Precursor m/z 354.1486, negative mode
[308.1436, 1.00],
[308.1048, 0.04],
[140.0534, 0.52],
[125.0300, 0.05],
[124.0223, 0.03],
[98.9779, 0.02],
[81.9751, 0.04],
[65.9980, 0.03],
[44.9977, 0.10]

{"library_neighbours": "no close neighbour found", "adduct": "[M+HCOO]-", "formula": "C15H23N3O2S", "fragments": "308.1436 C15H22N3O2S-, 140.0534 C7H10NS-, 125.0300 C6H7NS-", "neutral_losses": "CH2O2 (formic acid from the adduct) to 308.1436", "smiles": "CC(NC(=O)C1CCCC(=O)N1)c1nc(C(C)(C)C)cs1", "name": "(2R)-N-[1-(4-tert-butyl-1,3-thiazol-2-yl)ethyl]-6-oxopiperidine-2-carboxamide", "instrument": "Orbitrap ID-X", "collision_energy": "NCE 15/20/60 merged"}
